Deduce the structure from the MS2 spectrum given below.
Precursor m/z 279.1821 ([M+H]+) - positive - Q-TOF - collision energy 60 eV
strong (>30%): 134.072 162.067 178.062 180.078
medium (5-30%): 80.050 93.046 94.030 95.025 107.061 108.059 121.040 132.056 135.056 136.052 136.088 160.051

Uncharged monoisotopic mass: 278.1743
Which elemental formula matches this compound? C14H22N4O2
Calculate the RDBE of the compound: 6
What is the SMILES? CCOC(=O)c1cnc(N2CCNC(C)(C)C2)nc1C
